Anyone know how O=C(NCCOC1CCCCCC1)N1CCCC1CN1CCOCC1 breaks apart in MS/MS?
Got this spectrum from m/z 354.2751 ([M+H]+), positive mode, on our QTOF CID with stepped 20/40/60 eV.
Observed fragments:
354.2758 100 C19H36N3O3+
84.0812 66 C5H10N+
171.1495 57 C9H19N2O+
171.1130 32 C8H15N2O2+
267.2069 21 C15H27N2O2+
153.1026 10 C8H13N2O+
197.1288 8 C10H17N2O2+
100.0761 3 C5H10NO+
112.0761 3 C6H10NO+
169.1339 2 C9H17N2O+
